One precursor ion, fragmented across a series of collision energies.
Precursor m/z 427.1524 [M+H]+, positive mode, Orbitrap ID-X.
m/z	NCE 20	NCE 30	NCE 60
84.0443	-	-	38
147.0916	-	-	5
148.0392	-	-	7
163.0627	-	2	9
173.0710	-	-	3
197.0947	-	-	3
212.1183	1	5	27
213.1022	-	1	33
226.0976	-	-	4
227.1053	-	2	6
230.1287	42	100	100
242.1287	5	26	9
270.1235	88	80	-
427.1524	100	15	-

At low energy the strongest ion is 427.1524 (C22H24ClN4O3+), but at high energy 230.1287 (C13H16N3O+) outgrows it.
Question: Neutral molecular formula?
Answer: C22H23ClN4O3
Question: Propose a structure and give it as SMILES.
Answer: COc1ccc(NC(=O)Cn2c(Nc3cc(C)cc(C)c3)nc(C)cc2=O)cc1Cl
